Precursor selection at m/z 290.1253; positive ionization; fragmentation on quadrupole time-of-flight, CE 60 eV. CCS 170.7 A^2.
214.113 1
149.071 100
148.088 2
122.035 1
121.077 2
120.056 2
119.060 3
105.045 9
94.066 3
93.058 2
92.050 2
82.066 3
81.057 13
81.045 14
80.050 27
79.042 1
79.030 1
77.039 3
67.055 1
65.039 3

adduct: [M+H]+
neutral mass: 289.1175
candidate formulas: C13H15N5O3 (+1.8 ppm), C9H20FNO8 (+2.5 ppm), C11H17F2N5S (+2.6 ppm); 26 CHNOPSFCl formulas within 10 ppm
formula: C13H15N5O3
fragments: 149.071 C8H9N2O+; 105.045 C6H5N2+; 81.045 C4H5N2+
smiles: C1(c2cc(C(=O)Nc3ccn(CC(=O)O)n3)nn2C)CC1
